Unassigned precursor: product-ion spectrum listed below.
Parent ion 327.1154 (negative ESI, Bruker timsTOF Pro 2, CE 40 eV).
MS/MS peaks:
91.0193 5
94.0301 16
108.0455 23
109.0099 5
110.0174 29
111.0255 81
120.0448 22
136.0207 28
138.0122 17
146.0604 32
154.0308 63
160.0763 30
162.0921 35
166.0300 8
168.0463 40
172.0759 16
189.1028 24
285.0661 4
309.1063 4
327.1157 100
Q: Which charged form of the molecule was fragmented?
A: [M-H]-
Q: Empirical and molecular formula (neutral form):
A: C18H17FN2O3
Q: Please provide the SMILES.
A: O=C(c1ccc(F)cc1O)N1CC2CC(C1)c1cccc(=O)n1C2
